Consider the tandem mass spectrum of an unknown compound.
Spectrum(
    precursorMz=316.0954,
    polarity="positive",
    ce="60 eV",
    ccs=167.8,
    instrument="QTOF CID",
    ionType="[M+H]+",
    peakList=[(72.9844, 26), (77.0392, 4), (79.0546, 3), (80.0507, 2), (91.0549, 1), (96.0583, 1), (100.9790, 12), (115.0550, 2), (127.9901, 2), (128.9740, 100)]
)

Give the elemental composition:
C14H18ClNO5
Ring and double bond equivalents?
6
Which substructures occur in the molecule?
carboxylic acid; amide; furan; aryl chloride
Enter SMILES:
CCOC1CC(NC(=O)c2ccc(Cl)o2)(C(=O)O)C1(C)C
